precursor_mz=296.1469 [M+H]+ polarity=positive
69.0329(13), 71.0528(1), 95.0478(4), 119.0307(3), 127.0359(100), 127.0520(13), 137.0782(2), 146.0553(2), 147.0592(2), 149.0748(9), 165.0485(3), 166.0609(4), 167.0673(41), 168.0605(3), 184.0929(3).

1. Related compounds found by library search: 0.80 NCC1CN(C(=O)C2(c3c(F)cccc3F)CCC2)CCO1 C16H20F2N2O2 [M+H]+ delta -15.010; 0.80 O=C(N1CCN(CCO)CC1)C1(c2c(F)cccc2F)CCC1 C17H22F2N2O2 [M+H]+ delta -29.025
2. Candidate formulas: C16H19F2NO2 (+4.2 ppm), C10H22ClN5O3 (-5.1 ppm), C19H18FNO (+8.1 ppm); 21 CHNOPSFCl formulas within 10 ppm
3. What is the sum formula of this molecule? C16H19F2NO2
4. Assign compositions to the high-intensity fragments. 167.0673 C10H9F2+, 127.0359 C7H5F2+, 69.0329 C4H5O+
5. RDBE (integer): 7
6. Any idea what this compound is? N-[cyclopropyl(2,5-difluorophenyl)methyl]-2-(oxolan-3-yl)acetamide
7. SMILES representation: C1CC1C(NC(=O)CC1CCOC1)c1cc(F)ccc1F
8. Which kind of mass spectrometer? Bruker timsTOF Pro 2
9. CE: 40 eV
10. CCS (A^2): 167.5
